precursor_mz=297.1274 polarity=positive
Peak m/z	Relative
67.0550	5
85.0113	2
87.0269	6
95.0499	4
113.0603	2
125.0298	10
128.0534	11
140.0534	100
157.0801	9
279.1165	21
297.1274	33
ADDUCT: [M+H]+
FORMULA: C14H20N2O3S
FRAGMENTS: 279.1165 C14H19N2O2S+; 140.0534 C7H10NS+; 128.0534 C6H10NS+
SMILES: CCc1cnc(CCNC(=O)C2CCC(C(=O)O)C2)s1
NAME: rac-(1R,3S)-3-{[2-(5-ethyl-1,3-thiazol-2-yl)ethyl]carbamoyl}cyclopentane-1-carboxylic acid
INSTRUMENT: Bruker timsTOF Pro 2
COLLISION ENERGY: stepped 20/40/60 eV
